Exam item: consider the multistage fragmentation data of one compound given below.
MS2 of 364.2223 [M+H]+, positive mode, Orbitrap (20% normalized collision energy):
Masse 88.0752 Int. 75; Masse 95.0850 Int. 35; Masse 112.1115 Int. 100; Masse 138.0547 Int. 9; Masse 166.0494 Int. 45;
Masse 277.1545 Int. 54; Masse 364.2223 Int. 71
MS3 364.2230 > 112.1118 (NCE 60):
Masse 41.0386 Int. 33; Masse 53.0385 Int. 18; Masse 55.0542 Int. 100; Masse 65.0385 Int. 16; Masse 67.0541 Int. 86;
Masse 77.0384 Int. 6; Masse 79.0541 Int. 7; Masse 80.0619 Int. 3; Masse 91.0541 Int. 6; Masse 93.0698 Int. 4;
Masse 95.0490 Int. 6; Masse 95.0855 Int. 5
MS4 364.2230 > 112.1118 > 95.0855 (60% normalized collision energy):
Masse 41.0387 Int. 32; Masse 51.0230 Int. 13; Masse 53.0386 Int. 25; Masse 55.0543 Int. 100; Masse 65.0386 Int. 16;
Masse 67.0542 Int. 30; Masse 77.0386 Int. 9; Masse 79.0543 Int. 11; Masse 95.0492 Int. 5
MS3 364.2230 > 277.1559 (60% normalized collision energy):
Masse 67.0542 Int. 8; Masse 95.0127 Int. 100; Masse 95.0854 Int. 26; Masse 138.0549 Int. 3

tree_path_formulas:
C19H30N3O4+ -(C12H16N2O4)-> C7H14N+ -(H3N)-> C7H11+
C19H30N3O4+ -(C4H9NO)-> C15H21N2O3+
Formula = C19H29N3O4
Smiles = CC(NC(=O)c1ccoc1)C(=O)NCC1(N2CCOCC2)CCCCC1
